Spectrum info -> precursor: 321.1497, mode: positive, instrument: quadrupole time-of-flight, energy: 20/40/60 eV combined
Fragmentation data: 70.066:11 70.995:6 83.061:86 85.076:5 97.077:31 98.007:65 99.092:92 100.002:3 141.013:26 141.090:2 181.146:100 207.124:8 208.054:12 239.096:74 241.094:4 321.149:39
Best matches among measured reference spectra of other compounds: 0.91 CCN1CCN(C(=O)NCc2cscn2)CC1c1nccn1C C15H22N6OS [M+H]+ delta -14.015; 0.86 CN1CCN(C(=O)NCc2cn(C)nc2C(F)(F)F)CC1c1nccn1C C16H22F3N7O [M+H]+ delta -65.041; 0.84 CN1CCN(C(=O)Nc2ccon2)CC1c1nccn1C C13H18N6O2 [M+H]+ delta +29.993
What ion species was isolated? [M+H]+
Molecular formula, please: C14H20N6OS
Major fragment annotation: 181.146 C9H17N4+, 99.092 C5H11N2+, 83.061 C4H7N2+
Loss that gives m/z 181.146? C5H4N2OS
Sum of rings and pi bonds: 8
Report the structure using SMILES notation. n1(C)ccnc1C1CN(C(=O)NCc2cscn2)CCN1C
